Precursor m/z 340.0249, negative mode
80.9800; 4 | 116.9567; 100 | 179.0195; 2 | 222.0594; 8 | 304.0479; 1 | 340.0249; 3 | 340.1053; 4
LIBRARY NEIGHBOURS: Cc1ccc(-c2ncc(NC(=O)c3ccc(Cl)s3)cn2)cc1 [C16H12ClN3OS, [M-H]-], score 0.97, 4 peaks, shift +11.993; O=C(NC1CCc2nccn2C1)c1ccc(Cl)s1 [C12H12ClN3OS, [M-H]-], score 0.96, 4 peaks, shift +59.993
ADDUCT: [M-H]-
FORMULA: C15H16ClNO2S2
SMILES: O=C(NCC1(c2ccsc2)CCOCC1)c1ccc(Cl)s1
INSTRUMENT: Orbitrap ID-X
COLLISION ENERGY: NCE 30%
